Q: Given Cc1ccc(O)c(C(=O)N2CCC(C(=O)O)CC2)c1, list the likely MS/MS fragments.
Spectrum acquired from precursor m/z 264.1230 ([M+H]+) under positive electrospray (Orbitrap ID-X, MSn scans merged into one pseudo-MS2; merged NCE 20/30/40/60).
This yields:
42.0338;3% 51.0229;12% 53.0022;2% 53.0385;7% 55.0178;6% 55.0542;14%
56.0494;11% 77.0385;20% 79.0540;21% 84.0806;27% 94.0650;8% 95.0490;40%
107.0490;28% 112.0755;26% 130.0860;49% 135.0438;100% 264.1228;14%
